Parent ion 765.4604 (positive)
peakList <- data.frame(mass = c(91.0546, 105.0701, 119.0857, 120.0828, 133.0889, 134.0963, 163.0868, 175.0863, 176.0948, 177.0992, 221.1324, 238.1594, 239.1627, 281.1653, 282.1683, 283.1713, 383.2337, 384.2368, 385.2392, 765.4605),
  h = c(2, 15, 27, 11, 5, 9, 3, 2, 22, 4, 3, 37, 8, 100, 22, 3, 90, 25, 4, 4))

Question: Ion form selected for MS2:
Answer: [2M+H]+
Question: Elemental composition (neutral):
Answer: C23H30N2O3
Question: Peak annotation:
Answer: 383.2337 C23H31N2O3+; 281.1653 C18H21N2O+; 176.0948 C10H12N2O+; 119.0857 C9H11+; 105.0701 C8H9+
Question: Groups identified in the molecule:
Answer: urea, benzene ring
Question: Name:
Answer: 3-[(4-ethylphenyl)methyl]-1-({4-[(oxan-4-yloxy)methyl]phenyl}methyl)urea
Question: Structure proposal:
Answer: CCc1ccc(CNC(=O)NCc2ccc(COC3CCOCC3)cc2)cc1
Question: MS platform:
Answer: Bruker timsTOF Pro 2
Question: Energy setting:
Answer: 20/40/60 eV combined
Question: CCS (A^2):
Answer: 280.4
